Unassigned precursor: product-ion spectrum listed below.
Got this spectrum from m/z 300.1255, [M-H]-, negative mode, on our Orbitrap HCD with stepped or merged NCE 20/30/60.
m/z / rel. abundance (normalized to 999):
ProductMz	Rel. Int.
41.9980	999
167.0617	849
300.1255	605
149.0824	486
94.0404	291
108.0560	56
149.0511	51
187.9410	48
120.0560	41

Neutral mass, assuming [M-H]-: 300.1255 + 1.0073 = 301.1328 Da.
Within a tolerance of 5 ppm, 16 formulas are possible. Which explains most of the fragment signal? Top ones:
C14H20FNO5 +0.7 ppm, 35%
C10H19N7O2S +2.3 ppm, 66%
C11H21F2NO6 -3.0 ppm, 35%
C15H16FN5O -3.7 ppm, 98%
C17H19NO4 +4.5 ppm, 35%
best_formula=C15H16FN5O ppm_error=-3.7 rdbe=10
Fragments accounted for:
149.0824 C7H9N4-, loss of C8H6FNO
149.0511 C8H6FN2-, loss of C7H9N3O
120.0560 C6H6N3-, loss of C9H9FN2O
108.0560 C5H6N3-, loss of C10H9FN2O
94.0404 C4H4N3-, loss of C11H11FN2O
41.9980 CNO-, loss of C14H15FN4; cyanate
Cleavage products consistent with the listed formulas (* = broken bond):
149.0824 *NC1CN(c2cnccn2)C1
120.0560 *CN(C*)c1cnccn1
94.0404 *N(*)c1cnccn1
Result: 1-[(4-fluorophenyl)methyl]-3-[1-(pyrazin-2-yl)azetidin-3-yl]urea | C15H16FN5O | c1nccnc1N1CC(NC(=O)NCc2ccc(F)cc2)C1
